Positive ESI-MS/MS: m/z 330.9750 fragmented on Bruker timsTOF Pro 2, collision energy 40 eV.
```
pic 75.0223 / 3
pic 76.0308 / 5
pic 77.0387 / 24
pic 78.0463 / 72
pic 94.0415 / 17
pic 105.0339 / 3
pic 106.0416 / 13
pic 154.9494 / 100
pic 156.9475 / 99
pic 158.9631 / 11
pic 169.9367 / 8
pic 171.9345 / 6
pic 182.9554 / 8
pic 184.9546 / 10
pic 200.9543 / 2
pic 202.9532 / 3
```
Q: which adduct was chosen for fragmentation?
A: [M+H]+
Q: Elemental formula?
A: C11H11BrN2O3S
Q: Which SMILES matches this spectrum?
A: COc1ccc(Br)cc1S(=O)(=O)n1ccc(C)n1
